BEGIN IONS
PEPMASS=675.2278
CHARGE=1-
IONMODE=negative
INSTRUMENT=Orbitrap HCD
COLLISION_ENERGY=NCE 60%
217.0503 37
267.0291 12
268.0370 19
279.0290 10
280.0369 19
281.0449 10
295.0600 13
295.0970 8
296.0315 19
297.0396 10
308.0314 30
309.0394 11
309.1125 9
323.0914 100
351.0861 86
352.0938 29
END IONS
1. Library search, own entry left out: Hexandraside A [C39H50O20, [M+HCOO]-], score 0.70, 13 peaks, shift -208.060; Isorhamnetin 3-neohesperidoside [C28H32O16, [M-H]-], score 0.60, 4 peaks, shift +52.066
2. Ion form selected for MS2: [M-H]-
3. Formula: C33H40O15
4. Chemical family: Flavonoid glycosides
5. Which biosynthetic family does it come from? Shikimates and Phenylpropanoids / Flavonoids / Flavonols
6. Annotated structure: COc1ccc(-c2oc3c(CC=C(C)C)c(O)cc(O)c3c(=O)c2OC2OC(C)C(O)C(O)C2OC2OC(CO)C(O)C(O)C2O)cc1
7. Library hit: Sagittatoside A
8. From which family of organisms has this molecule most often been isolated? Berberidaceae
